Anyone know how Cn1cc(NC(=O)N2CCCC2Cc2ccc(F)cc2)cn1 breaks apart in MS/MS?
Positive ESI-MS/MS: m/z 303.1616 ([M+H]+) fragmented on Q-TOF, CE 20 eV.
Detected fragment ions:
109.046 31 C7H6F+
124.052 762 C5H6N3O+
163.093 24 C11H12F+
180.119 675 C11H15FN+
206.098 111 C12H13FNO+
303.162 999 C16H20FN4O+
CCS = 168.1
